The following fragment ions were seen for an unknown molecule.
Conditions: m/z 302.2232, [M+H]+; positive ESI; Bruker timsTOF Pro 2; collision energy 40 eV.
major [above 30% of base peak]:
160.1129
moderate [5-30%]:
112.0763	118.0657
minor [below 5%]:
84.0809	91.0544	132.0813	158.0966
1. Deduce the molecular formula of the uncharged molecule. C18H27N3O
2. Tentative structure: CN(Cc1ccccc1N1CCCC1)C(=O)C1CCNCC1
